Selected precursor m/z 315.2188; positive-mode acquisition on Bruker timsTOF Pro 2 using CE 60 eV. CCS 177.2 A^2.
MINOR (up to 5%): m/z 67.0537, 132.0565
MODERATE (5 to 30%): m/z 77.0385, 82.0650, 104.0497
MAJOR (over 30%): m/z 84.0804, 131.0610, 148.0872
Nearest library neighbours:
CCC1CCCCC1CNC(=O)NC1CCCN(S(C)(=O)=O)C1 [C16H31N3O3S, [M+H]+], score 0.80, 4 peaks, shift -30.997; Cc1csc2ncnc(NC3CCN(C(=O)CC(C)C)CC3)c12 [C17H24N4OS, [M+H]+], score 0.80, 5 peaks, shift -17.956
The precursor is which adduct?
[M+H]+
Monoisotopic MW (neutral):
314.2107
Formula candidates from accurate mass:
C15H27FN4O2 (-0.9 ppm), C18H26N4O (+2.7 ppm), C8H27FN10S (-3.1 ppm), C12H28F2N4O3 (-4.5 ppm), C13H26F4N4 (+6.9 ppm); 13 CHNOPSFCl formulas within 10 ppm
Chemical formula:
C18H26N4O
Main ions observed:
148.0872 C8H10N3+; 131.0610 C8H7N2+; 84.0804 C5H10N+
Diagnostic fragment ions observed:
84.0804 = tetrahydropyridinium (piperidine type)
Structure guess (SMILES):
Cc1cc(C)c(C#N)c(NC2CCN(C(=O)CC(C)C)CC2)n1
Which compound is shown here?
4,6-dimethyl-2-{[1-(3-methylbutanoyl)piperidin-4-yl]amino}pyridine-3-carbonitrile
